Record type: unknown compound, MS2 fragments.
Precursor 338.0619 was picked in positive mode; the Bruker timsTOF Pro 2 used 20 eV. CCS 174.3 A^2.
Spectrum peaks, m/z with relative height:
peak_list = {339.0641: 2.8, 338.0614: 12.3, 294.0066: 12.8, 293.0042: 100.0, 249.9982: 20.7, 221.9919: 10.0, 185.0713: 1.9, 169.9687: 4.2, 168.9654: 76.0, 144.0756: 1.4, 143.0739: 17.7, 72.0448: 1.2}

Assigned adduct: [M+H]+. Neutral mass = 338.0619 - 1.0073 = 337.0546 Da.
The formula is C13H16BrN5O (+2.4 ppm, RDBE 8).
Consistent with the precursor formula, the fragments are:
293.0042 C11H10BrN4O+, loss of dimethylamine or ethylamine (C2H7N)
249.9982 C10H9BrN3+, loss of C3H8N2O
168.9654 C7H6Br+, loss of C6H11N5O
Substructures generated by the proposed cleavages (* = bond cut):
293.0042 *C(=O)NCc1cn(Cc2ccc(Br)cc2)nn1
249.9982 *Cc1cn(Cc2ccc(Br)cc2)nn1
168.9654 *Cc1ccc(Br)cc1
Formula C13H16BrN5O - structure CN(C)C(=O)NCc1cn(Cc2ccc(Br)cc2)nn1.
